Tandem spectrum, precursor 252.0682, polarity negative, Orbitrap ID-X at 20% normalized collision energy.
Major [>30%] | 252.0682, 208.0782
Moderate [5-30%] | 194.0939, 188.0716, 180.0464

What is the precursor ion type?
[M-H]-
Molecular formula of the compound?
C12H12FNO4
Determine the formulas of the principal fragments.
208.0782 C11H11FNO2-; 188.0716 C11H10NO2-; 180.0464 C9H7FNO2-
Double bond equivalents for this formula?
7
Report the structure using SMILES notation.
O=C(O)c1ccc(F)c(NC(=O)C2CCCO2)c1
Identify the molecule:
4-fluoro-3-[(2S)-oxolane-2-amido]benzoic acid
